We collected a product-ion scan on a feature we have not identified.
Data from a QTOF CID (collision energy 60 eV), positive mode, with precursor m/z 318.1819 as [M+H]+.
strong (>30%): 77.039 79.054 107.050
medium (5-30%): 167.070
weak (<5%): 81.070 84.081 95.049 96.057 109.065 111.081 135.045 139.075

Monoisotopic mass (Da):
317.1739
Fragment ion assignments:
167.070 C9H11O3+, 139.075 C8H11O2+, 107.050 C7H7O+, 79.054 C6H7+, 77.039 C6H5+
Formula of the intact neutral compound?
C17H23N3O3
What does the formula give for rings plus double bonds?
8
Functional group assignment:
ester, methoxy, tertiary amine, piperidine, furan, pyrazole
Give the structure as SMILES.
COC(=O)c1oc(C(C)N2CCC(n3cccn3)CC2)cc1C
Which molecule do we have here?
methyl 3-methyl-5-{1-[4-(1H-pyrazol-1-yl)piperidin-1-yl]ethyl}furan-2-carboxylate
